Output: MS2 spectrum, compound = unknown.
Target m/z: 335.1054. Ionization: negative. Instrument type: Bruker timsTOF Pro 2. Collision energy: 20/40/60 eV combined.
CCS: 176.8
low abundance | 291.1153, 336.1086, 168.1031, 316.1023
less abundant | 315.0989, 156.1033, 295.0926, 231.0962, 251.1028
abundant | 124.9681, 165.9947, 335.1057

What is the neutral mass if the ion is [M-H]-? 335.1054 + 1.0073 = 336.1127 Da.
Of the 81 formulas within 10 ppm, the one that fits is C14H19F3N2O2S (+2.2 ppm, RDBE 5).
Key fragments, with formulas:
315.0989 C14H17F2N2O2S-, loss of hydrogen fluoride (FH)
295.0926 C14H16FN2O2S-, loss of F2H2
231.0962 C13H15N2S-, loss of CH3F3O2
165.9947 C5H3F3NS-, loss of C9H15NO2
156.1033 C8H14NO2-, loss of C6H4F3NS
Everything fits Cc1nc(C(F)(F)F)c(CN2C(C)CCC(C(=O)O)C2C)s1, a C14H19F3N2O2S molecule.
